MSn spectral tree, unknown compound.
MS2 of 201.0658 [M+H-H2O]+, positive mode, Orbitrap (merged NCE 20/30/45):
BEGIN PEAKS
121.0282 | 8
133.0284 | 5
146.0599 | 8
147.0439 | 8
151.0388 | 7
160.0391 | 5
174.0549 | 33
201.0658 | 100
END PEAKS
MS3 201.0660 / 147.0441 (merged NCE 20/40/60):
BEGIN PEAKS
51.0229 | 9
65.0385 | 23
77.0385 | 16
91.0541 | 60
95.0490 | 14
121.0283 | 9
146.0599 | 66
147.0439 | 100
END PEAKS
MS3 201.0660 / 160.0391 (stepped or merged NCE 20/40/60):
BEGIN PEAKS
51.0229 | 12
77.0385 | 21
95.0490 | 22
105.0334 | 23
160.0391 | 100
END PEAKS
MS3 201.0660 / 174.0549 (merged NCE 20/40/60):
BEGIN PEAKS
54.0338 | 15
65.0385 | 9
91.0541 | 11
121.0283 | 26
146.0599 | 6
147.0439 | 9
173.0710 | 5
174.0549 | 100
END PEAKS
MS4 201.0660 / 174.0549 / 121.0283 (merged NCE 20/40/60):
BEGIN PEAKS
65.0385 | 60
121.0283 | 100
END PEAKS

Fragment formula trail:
C11H9N2O2+, minus C2H2N2 gives C9H7O2+
C11H9N2O2+, minus C2H3N gives C9H6NO2+
C11H9N2O2+, minus CHN gives C10H8NO2+, minus C3H3N gives C7H5O2+
Composition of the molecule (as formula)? C11H10N2O3
Name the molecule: 2-[(1-methyl-1H-pyrazol-4-yl)oxy]benzoic acid
Assigned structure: Cn1cc(Oc2ccccc2C(=O)O)cn1
